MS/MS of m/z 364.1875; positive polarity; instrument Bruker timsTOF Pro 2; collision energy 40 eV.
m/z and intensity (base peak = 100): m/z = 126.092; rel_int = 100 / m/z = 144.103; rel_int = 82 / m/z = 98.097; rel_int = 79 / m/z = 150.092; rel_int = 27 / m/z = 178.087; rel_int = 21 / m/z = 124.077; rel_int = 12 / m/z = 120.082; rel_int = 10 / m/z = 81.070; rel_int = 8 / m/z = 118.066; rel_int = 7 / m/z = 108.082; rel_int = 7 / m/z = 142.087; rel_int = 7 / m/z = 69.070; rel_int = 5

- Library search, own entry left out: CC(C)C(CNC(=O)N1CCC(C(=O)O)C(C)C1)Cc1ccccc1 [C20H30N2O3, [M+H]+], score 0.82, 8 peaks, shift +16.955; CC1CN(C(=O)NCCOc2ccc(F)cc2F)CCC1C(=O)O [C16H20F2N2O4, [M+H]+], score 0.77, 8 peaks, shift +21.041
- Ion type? [M+H]+
- So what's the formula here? C18H25N3O5
- For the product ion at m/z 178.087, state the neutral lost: C8H14N2O3
- What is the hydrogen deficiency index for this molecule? 8
- Compound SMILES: COCC(=O)Nc1cccc(CNC(=O)N2CCC(C(=O)O)C(C)C2)c1
- Structure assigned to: 1-({[3-(2-methoxyacetamido)phenyl]methyl}carbamoyl)-3-methylpiperidine-4-carboxylic acid
